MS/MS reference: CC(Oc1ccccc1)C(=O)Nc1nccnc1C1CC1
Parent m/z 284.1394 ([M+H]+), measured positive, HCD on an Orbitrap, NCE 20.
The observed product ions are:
120.0555	21
121.0646	302
136.0868	276
162.1024	445
176.0818	93
190.0973	999
191.1052	289
266.1286	68
284.1393	439
